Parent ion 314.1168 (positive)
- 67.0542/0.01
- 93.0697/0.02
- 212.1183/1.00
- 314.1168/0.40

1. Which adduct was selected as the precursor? [M+H]+
2. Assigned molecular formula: C16H16ClN5
3. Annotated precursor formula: C16H17ClN5+
4. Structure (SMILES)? N#Cc1ncccc1N1C2CCC1CC(n1cc(Cl)cn1)C2
5. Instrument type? Orbitrap ID-X
6. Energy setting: 20% (normalized)
